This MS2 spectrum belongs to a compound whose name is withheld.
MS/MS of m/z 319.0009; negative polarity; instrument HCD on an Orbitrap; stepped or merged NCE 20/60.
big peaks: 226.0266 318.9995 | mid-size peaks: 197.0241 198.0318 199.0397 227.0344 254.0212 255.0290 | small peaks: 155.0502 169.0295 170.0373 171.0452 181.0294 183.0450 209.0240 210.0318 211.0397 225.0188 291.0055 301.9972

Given [M-H]-, one obtains M = 319.0009 + 1.0073 = 320.0082 Da.
Formula: C15H9ClO6, -1.8 ppm, RDBE 11 (one of 51 candidates at 5 ppm).
The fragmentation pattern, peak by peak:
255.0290 C14H7O5-, loss of CHClO
254.0212 C14H6O5-, loss of CH2ClO
227.0344 C13H7O4-, loss of C2HClO2
226.0266 C13H6O4-, loss of C2H2ClO2
225.0188 C13H5O4-, loss of C2H3ClO2
Structure: O=C1c2cc(CO)cc(O)c2C(=O)c2c1cc(O)c(Cl)c2O (C15H9ClO6).
